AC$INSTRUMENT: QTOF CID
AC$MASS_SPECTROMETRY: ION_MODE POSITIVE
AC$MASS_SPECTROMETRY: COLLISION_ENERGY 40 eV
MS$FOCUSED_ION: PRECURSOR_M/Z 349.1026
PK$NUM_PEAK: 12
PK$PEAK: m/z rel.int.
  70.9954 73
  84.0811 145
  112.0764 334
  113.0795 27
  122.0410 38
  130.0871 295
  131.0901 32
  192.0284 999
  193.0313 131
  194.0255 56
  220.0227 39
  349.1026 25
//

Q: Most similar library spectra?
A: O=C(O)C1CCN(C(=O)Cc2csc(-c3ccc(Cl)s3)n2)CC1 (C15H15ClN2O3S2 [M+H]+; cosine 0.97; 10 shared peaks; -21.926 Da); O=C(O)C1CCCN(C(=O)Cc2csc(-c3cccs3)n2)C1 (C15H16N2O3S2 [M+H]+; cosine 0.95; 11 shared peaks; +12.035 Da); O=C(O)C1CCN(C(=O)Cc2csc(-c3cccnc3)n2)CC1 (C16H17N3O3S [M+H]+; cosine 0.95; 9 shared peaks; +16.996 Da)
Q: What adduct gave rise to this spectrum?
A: [M+H]+
Q: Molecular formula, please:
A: C17H17FN2O3S
Q: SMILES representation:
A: O=C(O)C1CCN(C(=O)Cc2csc(-c3ccc(F)cc3)n2)CC1
